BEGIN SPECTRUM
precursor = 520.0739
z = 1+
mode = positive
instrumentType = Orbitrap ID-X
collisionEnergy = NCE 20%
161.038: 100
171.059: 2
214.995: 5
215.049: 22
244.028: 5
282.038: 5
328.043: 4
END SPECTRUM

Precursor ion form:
[M+H]+
So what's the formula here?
C16H21N7O7S3
Label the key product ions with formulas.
161.038 C5H9N2O2S+
Chemotaxonomic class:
Lactams / Beta lactams
Compound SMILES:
COC1(NC(=O)CSCC(N)C(=O)O)C(=O)N2C(C(=O)O)=C(CSc3nnnn3C)CSC21
What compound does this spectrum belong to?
Cefminox
